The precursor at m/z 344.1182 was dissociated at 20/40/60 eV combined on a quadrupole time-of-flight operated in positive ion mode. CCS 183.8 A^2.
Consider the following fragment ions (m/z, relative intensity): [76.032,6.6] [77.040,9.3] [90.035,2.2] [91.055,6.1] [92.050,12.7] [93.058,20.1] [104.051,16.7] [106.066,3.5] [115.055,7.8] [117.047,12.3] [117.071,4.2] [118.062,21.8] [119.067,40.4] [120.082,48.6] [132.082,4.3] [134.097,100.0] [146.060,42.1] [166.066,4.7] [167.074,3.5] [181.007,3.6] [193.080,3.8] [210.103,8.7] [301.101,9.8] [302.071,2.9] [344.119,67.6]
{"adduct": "[M+H]+", "formula": "C16H17N5O2S", "smiles": "CC(C)N(c1ccccc1)S(=O)(=O)c1cccc(-n2cnnn2)c1", "name": "N-phenyl-N-(propan-2-yl)-3-(1H-1,2,3,4-tetrazol-1-yl)benzene-1-sulfonamide"}
